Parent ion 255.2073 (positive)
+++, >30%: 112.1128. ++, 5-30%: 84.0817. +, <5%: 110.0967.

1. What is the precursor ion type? [M+H]+
2. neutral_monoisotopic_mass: 254.1994
3. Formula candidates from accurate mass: C14H26N2O2 (+2.3 ppm), C7H23FN8O (+8.4 ppm)
4. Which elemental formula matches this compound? C14H26N2O2
5. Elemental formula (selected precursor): C14H27N2O2+
6. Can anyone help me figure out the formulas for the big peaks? 112.1128 C7H14N+; 84.0817 C5H10N+
7. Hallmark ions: 84.0817 = tetrahydropyridinium (piperidine type)
8. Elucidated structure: CCOC1CC(NC(=O)C2CCCCN2CC)C1
9. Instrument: Bruker timsTOF Pro 2
10. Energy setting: 40 eV
11. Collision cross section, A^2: 164.6
